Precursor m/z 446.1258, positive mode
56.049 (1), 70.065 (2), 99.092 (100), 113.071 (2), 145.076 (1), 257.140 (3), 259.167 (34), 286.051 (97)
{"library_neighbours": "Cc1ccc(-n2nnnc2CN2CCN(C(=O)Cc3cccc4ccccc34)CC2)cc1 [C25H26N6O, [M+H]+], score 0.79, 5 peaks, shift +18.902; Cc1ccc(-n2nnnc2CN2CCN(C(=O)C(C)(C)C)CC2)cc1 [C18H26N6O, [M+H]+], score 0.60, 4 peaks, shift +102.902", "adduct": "[M+H]+", "neutral_mass": "445.1185", "formula": "C20H21Cl2N7O", "fragments": "286.051 C12H14Cl2N3O+, 259.167 C13H19N6+, 99.092 C5H11N2+", "smiles": "Cc1ccc(-n2nnnc2CN2CCN(C(=O)Nc3ccc(Cl)c(Cl)c3)CC2)cc1", "instrument": "Orbitrap ID-X", "collision_energy": "20% (normalized)"}
